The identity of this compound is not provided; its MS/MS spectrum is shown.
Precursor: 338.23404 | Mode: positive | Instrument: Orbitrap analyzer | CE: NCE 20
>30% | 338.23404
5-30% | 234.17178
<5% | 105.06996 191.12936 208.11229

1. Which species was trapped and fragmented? [M+H]+
2. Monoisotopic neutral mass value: 337.2266
3. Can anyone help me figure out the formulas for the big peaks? 234.17178 C12H20N5+; 191.12936 C10H15N4+; 105.06996 C8H9+
4. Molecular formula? C20H27N5
5. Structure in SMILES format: c1ccccc1C(C)N1CCN(c2cc(N3CCCC3)ncn2)CC1
